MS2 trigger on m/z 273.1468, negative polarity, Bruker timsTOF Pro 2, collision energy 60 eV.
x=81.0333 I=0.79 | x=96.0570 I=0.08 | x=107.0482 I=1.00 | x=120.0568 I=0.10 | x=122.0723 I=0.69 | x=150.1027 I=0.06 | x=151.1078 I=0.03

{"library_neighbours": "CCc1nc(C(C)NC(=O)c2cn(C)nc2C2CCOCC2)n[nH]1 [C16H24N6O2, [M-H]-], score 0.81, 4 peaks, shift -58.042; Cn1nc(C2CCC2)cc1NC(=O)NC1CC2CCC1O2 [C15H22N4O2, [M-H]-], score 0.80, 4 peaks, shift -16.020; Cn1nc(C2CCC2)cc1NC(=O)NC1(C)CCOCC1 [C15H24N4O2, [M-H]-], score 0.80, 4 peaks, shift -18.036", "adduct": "[M-H]-", "neutral_mass": "274.1542", "candidate_formulas": "C13H18N6O (-0.5 ppm), C12H22F4O2 (-5.5 ppm), C7H20F2N6O3 (-8.8 ppm); 14 CHNOPSFCl formulas within 10 ppm", "formula": "C13H18N6O", "smiles": "Cn1ccc(NC(=O)Nc2cc(C3CCC3)nn2C)n1"}
